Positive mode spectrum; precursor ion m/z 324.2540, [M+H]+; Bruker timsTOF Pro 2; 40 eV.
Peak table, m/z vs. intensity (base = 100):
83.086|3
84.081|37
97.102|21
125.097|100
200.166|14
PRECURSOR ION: C19H34NO3+
FRAGMENTS: 200.166 C11H22NO2+; 125.097 C8H13O+; 97.102 C7H13+; 84.081 C5H10N+; 83.086 C6H11+
FORMULA: C19H33NO3
GROUPS: amide, piperidine
SMILES: CC1(C)C(C(=O)N2CCC(OCC3CCCCO3)CC2)C1(C)C
NAME: 4-[(oxan-2-yl)methoxy]-1-(2,2,3,3-tetramethylcyclopropanecarbonyl)piperidine
